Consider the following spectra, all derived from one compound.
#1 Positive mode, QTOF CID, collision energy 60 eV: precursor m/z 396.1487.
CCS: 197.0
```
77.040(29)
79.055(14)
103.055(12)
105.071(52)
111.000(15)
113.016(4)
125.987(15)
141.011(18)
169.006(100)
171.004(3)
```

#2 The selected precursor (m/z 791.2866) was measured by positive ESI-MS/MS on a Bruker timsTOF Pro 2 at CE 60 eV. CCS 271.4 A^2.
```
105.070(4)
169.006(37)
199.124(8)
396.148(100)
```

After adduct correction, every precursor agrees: 395.1414 from 396.1487 as [M+H]+, 395.1397 from 791.2866 as [2M+H]+.
Assigned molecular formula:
C22H22ClN3O2
Which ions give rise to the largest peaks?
from the [2M+H]+ precursor, 396.148 C22H23ClN3O2+, 169.006 C8H6ClO2+, 105.070 C8H9+
Output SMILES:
COc1ccc(C(=O)N2CCc3c(ncn3CCc3ccccc3)C2)cc1Cl
